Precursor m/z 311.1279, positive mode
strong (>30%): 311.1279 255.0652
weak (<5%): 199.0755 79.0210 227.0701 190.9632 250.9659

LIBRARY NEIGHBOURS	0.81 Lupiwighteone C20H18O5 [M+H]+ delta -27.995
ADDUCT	[M+H]+
FORMULA	C19H18O4
GROUPS	phenol; benzene ring
SMILES	CCCCOc1ccc(-c2cc3ccc(O)cc3oc2=O)cc1
NAME	3-(4-butoxyphenyl)-7-hydroxychromen-2-one
INSTRUMENT	Orbitrap ID-X
COLLISION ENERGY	NCE 20
